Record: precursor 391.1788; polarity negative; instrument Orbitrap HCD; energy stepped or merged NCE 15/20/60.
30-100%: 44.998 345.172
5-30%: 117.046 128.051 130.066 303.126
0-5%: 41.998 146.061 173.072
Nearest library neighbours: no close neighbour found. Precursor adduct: [M+HCOO]-. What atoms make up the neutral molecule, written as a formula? C21H22N4O. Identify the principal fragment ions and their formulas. 345.172 C21H21N4O-; 303.126 C18H15N4O-; 130.066 C9H8N-. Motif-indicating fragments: 41.998 = cyanate. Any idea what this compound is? 2-(1H-INDOL-3-YL)-N-{[1-(PROPAN-2-YL)-1H-1,3-BENZODIAZOL-5-YL]METHYL}ACETAMIDE. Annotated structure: CC(C)n1cnc2cc(CNC(=O)Cc3c[nH]c4ccccc34)ccc21.
